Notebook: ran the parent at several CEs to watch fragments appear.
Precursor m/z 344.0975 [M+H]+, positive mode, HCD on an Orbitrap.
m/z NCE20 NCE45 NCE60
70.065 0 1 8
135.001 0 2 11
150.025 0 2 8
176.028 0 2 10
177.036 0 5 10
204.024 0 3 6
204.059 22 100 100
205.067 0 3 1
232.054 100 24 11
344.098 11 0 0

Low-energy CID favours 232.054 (C11H10N3OS+), whereas high-energy CID favours 204.059 (C10H10N3S+).
Question: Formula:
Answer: C16H14FN5OS
Question: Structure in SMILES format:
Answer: O=C(Nc1ccncc1F)C1CCCN1c1ncnc2sccc12
